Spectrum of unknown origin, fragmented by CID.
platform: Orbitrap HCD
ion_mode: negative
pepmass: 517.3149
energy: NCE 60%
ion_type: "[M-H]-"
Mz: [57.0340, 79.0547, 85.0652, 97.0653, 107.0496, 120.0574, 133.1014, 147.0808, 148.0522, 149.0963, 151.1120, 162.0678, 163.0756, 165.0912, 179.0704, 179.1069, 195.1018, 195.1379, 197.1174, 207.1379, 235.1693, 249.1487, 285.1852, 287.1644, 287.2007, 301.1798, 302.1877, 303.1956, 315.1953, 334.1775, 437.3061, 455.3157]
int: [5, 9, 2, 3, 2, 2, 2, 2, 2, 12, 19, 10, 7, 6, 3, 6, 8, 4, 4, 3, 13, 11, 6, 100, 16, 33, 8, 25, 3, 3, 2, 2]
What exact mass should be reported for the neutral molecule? 518.3244. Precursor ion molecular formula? C30H45O7-. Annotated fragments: 303.1956 C19H27O3-; 301.1798 C19H25O3-; 287.2007 C19H27O2-; 287.1644 C18H23O3-; 249.1487 C15H21O3-; 235.1693 C15H23O2-; 151.1120 C10H15O-; 149.0963 C10H13O-. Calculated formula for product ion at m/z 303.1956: C19H27O3-. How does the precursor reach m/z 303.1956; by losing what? C11H18O4. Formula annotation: C30H46O7. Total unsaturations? 8. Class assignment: Lipids and lipid-like molecules > Prenol lipids. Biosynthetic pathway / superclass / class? Terpenoids / Triterpenoids. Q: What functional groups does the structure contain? carboxylic acid; ketone; alcohol; steroid-type tetracycle. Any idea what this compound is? Ganoderic Acid C2. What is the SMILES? CC(CC(=O)CC(C)C1CC(O)C2(C)C3=C(C(=O)CC12C)C1(C)CCC(O)C(C)(C)C1CC3O)C(=O)O. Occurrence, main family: Ganodermataceae.
